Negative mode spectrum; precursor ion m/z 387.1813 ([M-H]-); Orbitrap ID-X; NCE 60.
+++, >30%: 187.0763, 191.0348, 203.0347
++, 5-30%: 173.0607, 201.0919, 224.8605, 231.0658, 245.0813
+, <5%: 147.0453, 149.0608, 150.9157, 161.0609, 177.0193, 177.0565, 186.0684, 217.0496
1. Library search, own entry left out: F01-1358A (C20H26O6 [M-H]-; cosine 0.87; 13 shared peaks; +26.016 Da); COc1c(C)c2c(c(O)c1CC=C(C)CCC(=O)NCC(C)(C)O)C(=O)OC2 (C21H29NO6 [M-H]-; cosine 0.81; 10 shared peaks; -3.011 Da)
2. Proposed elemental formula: C22H28O6
3. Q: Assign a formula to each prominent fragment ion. 245.0813 C14H13O4-; 231.0658 C13H11O4-; 201.0919 C13H13O2-; 191.0348 C10H7O4-; 187.0763 C12H11O2-; 186.0684 C12H10O2-; 173.0607 C11H9O2-; 149.0608 C9H9O2-
4. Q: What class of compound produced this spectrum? Prenol lipids / Terpene lactones
5. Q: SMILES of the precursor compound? COc1c(C)c2c(c(O)c1CC=C(C)CCC=C(C)CCC(=O)O)C(=O)OC2
6. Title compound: Mycophenolic acid IV
